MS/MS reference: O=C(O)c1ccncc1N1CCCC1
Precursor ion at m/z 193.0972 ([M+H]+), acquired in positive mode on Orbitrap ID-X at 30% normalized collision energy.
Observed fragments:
m/z=68.0491, I=2 = C4H6N+
m/z=70.0647, I=2 = C4H8N+
m/z=80.0491, I=4 = C5H6N+
m/z=81.0569, I=3
m/z=82.0647, I=11
m/z=122.0961, I=4
m/z=132.0805, I=6 = C9H10N+
m/z=149.1070, I=100 = C9H13N2+
m/z=193.0971, I=7 = C10H13N2O2+
